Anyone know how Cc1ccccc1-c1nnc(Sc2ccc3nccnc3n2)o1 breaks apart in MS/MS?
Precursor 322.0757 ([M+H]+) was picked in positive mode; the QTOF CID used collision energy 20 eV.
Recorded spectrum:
[116.0500, 9] / [117.0576, 6] / [159.0560, 100] C9H7N2O+ / [162.0128, 6] C7H4N3S+ / [205.0183, 36] / [322.0769, 4] C16H12N5OS+
